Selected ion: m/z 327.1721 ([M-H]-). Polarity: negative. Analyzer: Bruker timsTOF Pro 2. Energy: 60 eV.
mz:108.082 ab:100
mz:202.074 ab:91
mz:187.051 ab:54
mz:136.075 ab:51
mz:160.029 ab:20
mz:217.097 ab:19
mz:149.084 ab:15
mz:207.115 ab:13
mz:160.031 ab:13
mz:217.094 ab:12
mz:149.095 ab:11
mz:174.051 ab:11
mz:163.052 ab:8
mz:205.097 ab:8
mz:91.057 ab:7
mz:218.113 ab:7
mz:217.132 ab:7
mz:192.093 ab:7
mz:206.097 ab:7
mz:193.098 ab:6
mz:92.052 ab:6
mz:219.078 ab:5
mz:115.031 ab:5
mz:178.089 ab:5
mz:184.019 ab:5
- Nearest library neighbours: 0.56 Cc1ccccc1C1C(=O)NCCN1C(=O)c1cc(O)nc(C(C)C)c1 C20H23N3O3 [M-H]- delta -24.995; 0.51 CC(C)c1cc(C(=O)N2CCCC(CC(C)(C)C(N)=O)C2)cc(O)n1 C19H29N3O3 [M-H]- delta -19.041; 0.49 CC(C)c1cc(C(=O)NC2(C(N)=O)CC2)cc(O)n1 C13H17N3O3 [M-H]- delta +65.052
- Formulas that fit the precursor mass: C19H24N2O3 (+2.1 ppm), C9H22F2N8O3 (+3.3 ppm), C13H26F2N2O5 (-4.9 ppm), C17H23F3N2O (+9.5 ppm); 37 CHNOPSFCl formulas within 10 ppm
- Formula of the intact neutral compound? C19H24N2O3
- Assigned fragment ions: 217.097 C12H13N2O2-; 202.074 C11H10N2O2-; 187.051 C10H7N2O2-; 163.052 C8H7N2O2-; 149.095 C10H13O-; 149.084 C9H11NO-; 136.075 C8H10NO-; 108.082 C7H10N-
- What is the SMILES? CC(C)c1cc(C(=O)N(C)CC(O)Cc2ccccc2)cc(O)n1
